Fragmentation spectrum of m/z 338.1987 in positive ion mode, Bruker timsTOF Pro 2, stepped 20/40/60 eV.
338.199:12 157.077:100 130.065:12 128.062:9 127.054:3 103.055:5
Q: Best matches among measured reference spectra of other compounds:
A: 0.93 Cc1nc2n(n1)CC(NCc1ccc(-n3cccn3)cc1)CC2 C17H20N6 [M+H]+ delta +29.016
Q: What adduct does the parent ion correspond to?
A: [M+H]+
Q: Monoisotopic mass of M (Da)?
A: 337.1903
Q: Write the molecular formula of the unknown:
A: C19H23N5O
Q: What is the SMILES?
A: Cc1cnn(CC2CN(Cc3ccc(-n4cccn4)cc3)CCO2)c1
